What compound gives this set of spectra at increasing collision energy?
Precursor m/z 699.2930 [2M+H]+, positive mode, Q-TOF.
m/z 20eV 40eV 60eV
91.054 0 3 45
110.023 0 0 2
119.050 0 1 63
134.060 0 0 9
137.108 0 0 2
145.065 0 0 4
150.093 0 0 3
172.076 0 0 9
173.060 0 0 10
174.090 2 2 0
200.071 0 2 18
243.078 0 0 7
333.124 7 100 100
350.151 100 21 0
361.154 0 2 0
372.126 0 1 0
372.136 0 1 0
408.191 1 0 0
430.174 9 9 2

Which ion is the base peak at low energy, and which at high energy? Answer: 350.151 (C20H20N3O3+) and 333.124 (C20H17N2O3+), respectively.
fragments: 350.151 C20H20N3O3+; 333.124 C20H17N2O3+; 200.071 C12H10NO2+; 119.050 C8H7O+; 91.054 C7H7+
formula: C20H19N3O3
smiles: Cc1ncoc1C(=O)N(Cc1ccccc1)Cc1cccc(C(N)=O)c1
